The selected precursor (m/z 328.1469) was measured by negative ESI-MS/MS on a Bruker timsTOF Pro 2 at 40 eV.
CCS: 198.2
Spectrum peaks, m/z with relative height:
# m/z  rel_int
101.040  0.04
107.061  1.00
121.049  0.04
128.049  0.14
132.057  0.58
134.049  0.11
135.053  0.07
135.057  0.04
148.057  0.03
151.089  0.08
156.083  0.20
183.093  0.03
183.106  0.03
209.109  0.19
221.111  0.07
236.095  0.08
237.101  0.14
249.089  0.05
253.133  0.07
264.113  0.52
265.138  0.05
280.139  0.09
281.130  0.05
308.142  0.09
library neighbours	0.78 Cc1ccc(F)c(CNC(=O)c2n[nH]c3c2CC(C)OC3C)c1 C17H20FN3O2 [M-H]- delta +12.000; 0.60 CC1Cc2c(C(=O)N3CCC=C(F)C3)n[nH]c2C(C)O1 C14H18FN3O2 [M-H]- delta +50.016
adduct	[M-H]-
neutral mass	329.1540
formula	C18H20FN3O2
rdbe	10
smiles	CC1Cc2c(C(=O)N3CCc4cccc(F)c4C3)n[nH]c2C(C)O1
